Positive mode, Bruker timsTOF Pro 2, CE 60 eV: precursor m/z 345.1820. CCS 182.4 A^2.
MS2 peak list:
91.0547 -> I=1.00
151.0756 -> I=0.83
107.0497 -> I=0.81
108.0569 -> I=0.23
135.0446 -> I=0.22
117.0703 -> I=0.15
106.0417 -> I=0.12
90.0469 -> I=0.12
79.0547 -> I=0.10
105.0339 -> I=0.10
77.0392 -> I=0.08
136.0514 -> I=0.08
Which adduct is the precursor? [M+H]+. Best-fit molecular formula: C19H24N2O4. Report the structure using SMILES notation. COc1ccc(CNC(=O)NC(CO)Cc2ccccc2)cc1OC.
